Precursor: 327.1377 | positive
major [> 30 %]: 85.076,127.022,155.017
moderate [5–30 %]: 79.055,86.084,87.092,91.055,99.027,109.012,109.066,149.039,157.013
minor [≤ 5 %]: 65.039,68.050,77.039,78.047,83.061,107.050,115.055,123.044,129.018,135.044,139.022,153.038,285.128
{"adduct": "[M+H]+", "candidate_formulas": "C15H22N2O4S (+1.2 ppm), C10H23ClN6O2S (+3.8 ppm), C13H19FN6OS (-6.4 ppm), C7H18F4N6O4 (-6.6 ppm); 53 CHNOPSFCl formulas within 10 ppm", "formula": "C15H22N2O4S", "fragments": "155.017 C7H7O2S+, 127.022 C6H7OS+, 85.076 C4H9N2+", "groups": "amide; sulfonamide; benzene ring; piperazine", "smiles": "c1(S(=O)(=O)N2CCN(C(C)=O)CC2)cc(C)ccc1OCC", "instrument": "Bruker timsTOF Pro 2", "collision_energy": "40 eV", "ccs": "173.5"}
